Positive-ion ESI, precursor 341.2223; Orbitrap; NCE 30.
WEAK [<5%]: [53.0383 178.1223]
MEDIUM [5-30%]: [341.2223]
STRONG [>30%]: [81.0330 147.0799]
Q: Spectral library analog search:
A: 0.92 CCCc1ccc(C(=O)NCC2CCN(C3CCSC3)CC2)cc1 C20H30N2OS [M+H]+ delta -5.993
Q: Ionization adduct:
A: [M+H]+
Q: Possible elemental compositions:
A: C21H28N2O2 (-0.2 ppm), C18H32ClF3 (+1.6 ppm), C16H31F3N2S (-2.9 ppm), C15H34Cl2N4 (-3.0 ppm), C14H25FN8O (+4.4 ppm); 13 CHNOPSFCl formulas within 5 ppm
Q: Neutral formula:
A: C21H28N2O2
Q: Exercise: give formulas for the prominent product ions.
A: 178.1223 C11H16NO+, 147.0799 C10H11O+, 81.0330 C5H5O+
Q: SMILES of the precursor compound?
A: Cc1cc(C)c(C(=O)NCC2CCN(Cc3ccco3)CC2)c(C)c1
